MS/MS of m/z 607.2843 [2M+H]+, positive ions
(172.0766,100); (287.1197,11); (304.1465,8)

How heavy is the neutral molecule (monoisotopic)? 303.1383
Chemical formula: C16H18FN3O2
What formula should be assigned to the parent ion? C32H37F2N6O4+
Tentative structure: CCn1cc(C(=O)N2CC(F)CC2C(N)=O)c2ccccc21
Chemical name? (2S,4R)-1-(1-ethyl-1H-indole-3-carbonyl)-4-fluoropyrrolidine-2-carboxamide
MS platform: Bruker timsTOF Pro 2
Which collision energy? 40 eV
CCS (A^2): 231.4
